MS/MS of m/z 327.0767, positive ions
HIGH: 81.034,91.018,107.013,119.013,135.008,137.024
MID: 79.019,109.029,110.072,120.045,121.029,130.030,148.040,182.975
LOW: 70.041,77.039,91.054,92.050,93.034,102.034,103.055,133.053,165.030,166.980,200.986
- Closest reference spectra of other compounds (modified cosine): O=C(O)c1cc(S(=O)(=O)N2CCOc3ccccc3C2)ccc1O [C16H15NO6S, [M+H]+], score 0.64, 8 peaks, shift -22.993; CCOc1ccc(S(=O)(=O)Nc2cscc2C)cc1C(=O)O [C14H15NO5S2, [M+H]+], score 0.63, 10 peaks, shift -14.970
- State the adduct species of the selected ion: [M+H]+
- exact_mass_neutral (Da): 326.0685
- Anyone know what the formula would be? C12H14N4O5S
- Write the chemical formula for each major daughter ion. 137.024 C7H5O3+; 135.008 C7H3O3+; 119.013 C7H3O2+; 107.013 C6H3O2+; 91.018 C6H3O+
- Diagnostic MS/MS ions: 77.039 = phenyl
- how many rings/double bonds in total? 8
- Compound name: 2-hydroxy-5-{[3-(1H-1,2,4-triazol-1-yl)propyl]sulfamoyl}benzoic acid
- Output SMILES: O=C(O)c1cc(S(=O)(=O)NCCCn2cncn2)ccc1O
- MS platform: Bruker timsTOF Pro 2
- Collision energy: 60 eV
- Collision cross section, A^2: 171.5
